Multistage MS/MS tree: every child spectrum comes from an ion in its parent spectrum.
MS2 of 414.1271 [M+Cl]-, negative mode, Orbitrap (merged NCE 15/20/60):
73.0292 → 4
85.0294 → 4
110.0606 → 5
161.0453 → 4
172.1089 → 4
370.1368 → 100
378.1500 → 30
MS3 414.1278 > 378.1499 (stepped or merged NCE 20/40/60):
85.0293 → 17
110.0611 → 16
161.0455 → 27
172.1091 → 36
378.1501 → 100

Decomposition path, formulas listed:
C14H25ClN3O9- -(ClH)-> C14H24N3O9-
Candidate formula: C14H25N3O9. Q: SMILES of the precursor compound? CC1OC(OC2C(O)C(O)C(O)C(O)C2O)C(N)CC1N=C(N)C(=O)O. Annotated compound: Kasuminl.
